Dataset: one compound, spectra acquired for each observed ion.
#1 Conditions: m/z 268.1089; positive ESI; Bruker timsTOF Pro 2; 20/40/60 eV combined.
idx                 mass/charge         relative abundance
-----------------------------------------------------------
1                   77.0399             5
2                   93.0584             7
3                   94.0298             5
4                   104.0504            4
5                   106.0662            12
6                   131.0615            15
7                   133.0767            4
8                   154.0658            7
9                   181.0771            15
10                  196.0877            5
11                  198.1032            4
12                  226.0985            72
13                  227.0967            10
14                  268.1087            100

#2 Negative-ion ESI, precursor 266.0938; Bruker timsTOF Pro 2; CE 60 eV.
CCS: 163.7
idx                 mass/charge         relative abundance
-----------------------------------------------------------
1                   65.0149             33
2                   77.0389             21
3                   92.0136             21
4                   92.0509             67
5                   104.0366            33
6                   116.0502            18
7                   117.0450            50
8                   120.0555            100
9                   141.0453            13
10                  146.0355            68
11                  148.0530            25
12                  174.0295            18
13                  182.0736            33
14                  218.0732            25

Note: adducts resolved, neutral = 267.1016 from 268.1089 as [M+H]+; 267.1011 from 266.0938 as [M-H]-.
1. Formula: C15H13N3O2
2. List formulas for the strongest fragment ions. from the [M+H]+ precursor, 226.0985 C13H12N3O+, 198.1032 C12H12N3+, 196.0877 C12H10N3+, 181.0771 C12H9N2+, 77.0399 C6H5+
3. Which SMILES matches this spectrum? CC(=O)Nc1cc(-c2ccoc2)nn1-c1ccccc1
